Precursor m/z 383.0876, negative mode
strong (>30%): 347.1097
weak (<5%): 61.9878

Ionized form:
[M+Cl]-
What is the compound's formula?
C20H14F2N4
Assign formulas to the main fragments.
347.1097 C20H13F2N4-
Which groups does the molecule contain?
aniline nitrogen, benzene ring, aryl fluoride
Give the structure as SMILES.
Fc1ccc(Nc2nc3ccccc3nc2Nc2ccc(F)cc2)cc1
Which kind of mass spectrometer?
Orbitrap ID-X
Energy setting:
NCE 15
